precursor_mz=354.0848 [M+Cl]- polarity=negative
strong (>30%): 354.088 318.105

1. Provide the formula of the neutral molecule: C16H18FN3OS
2. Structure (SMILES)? O=C(CCc1ccccc1F)NC1CCN(c2nccs2)C1
3. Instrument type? Orbitrap ID-X
4. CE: 15% (normalized)
